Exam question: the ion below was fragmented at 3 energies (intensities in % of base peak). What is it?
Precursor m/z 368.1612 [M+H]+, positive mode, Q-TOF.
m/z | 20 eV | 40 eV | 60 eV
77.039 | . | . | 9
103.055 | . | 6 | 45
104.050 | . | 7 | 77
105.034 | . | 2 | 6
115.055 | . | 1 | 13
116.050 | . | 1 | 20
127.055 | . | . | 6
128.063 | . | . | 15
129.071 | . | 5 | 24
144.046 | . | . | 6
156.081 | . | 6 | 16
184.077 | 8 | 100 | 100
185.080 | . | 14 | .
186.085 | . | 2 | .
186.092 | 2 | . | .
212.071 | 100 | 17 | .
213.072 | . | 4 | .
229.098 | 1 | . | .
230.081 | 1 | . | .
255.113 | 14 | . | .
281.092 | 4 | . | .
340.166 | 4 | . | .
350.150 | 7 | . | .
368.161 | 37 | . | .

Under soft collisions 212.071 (C13H10NO2+) leads; under hard collisions 184.077 (C12H10NO+) leads.
fragments: 255.113 C15H15N2O2+; 212.071 C13H10NO2+; 184.077 C12H10NO+; 156.081 C11H10N+; 116.050 C8H6N+
formula: C20H21N3O4
smiles: CC(C)N1C(=O)CC(NC(=O)c2nc(-c3ccccc3)oc2C2CC2)C1=O
name: 5-cyclopropyl-N-[2,5-dioxo-1-(propan-2-yl)pyrrolidin-3-yl]-2-phenyl-1,3-oxazole-4-carboxamide
